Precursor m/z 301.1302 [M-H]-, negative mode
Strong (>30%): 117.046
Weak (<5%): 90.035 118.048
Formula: C15H18N4O3
Groups: amide, alcohol, tertiary amine, nitrile, benzene ring, pyrrolidine
Smiles: N#Cc1ccccc1NC(=O)CCN1CC(O)CC1C(N)=O
Instrument: Bruker timsTOF Pro 2
Collision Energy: 60 eV
Ccs: 168.5
